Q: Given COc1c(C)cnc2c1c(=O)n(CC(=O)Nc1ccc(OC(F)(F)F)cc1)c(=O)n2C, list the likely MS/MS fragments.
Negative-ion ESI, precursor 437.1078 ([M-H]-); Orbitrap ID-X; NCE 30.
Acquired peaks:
strong (>30%): 234.0875 [C11H12N3O3-]
medium (5-30%): 220.0719 [C10H10N3O3-] 177.0662 219.0641 259.0328 437.1075 [C19H16F3N4O5-]
weak (<5%): 202.0614 [C10H8N3O2-] 162.0428
